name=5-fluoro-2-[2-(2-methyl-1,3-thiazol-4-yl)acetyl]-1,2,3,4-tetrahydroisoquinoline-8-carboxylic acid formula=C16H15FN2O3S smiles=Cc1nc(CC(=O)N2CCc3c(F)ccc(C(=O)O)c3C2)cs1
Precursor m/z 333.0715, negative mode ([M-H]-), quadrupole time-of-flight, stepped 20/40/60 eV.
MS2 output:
70.9964 / 6, 112.0233 / 11, 121.0451 / 2 [C8H6F-], 138.0013 / 4 [C6H4NOS-], 174.0559 / 14 [C10H8NO2-], 176.0513 / 8 [C10H7FNO-], 194.0604 / 3, 214.0674 / 17, 248.0555 / 78, 255.0954 / 4, 289.0828 / 55 [C15H14FN2OS-], 313.0664 / 8 [C16H13N2O3S-], 333.0720 / 100 [C16H14FN2O3S-]
Ion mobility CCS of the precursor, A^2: 174.0
